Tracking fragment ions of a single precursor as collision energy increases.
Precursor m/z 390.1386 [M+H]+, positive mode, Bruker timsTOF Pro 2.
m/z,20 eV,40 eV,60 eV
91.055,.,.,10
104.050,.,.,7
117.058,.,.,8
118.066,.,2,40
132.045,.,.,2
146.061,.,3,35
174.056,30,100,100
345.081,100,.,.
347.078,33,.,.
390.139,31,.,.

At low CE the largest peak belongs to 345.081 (C18H15ClFN2O2+); by high CE, 174.056 (C10H8NO2+) is largest.
Formula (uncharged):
C20H21ClFN3O2
Deduced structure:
c1ccc(Cl)c(C(CNC(=O)c2ccc3c(c2)CCC(=O)N3)N(C)C)c1F
